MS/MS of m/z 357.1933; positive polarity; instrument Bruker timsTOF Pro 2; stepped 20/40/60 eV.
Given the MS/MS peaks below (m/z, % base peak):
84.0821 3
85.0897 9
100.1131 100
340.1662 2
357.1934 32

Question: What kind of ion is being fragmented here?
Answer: [M+H]+
Question: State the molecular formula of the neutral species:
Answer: C19H24N4O3
Question: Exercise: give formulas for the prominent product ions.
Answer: 100.1131 C6H14N+, 85.0897 C5H11N+, 84.0821 C5H10N+
Question: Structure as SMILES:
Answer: CC(C)C(C(=O)Nc1ccc(Oc2cccc(C(N)=O)c2)nc1)N(C)C
